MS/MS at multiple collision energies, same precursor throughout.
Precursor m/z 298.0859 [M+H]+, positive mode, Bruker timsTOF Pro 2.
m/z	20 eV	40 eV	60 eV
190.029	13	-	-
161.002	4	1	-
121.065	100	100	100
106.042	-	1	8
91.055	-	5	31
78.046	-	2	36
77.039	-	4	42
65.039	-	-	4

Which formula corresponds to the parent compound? C12H15N3O4S
What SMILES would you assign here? COc1ccc(CNS(=O)(=O)c2c(N)noc2C)cc1
